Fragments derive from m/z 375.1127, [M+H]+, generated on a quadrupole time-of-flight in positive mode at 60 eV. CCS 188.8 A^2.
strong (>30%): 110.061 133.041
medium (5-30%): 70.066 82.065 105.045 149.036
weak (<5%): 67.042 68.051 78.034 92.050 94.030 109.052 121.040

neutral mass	374.1049
precursor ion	C17H19N4O4S+
fragments	133.041 C7H5N2O+, 110.061 C6H8NO+, 105.045 C6H5N2+, 82.065 C5H8N+, 70.066 C4H8N+
diagnostic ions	70.066 = pyrrolinium (proline/pyrrolidine immonium)
formula	C17H18N4O4S
rdbe	11
groups	sulfonamide, benzene ring, pyridine, pyrrolidine, imidazole
smiles	Cc1ncccc1OC1CCN(S(=O)(=O)c2ccc3[nH]c(=O)[nH]c3c2)C1
